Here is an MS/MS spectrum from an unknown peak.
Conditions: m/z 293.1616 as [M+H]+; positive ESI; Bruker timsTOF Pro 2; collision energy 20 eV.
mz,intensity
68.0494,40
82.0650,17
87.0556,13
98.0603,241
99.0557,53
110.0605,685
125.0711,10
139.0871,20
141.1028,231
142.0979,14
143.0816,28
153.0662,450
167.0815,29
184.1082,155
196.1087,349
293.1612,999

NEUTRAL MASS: 292.1535
PRECURSOR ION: C14H21N4O3+
FRAGMENTS: 196.1087 C9H14N3O2+; 184.1082 C8H14N3O2+; 153.0662 C7H9N2O2+; 141.1028 C7H13N2O+; 110.0605 C6H8NO+; 99.0557 C4H7N2O+; 98.0603 C5H8NO+; 68.0494 C4H6N+
FORMULA: C14H20N4O3
RDBE: 7
GROUPS: urea
SMILES: Cc1noc(C)c1CNC(=O)N(C)Cc1c(C)noc1C
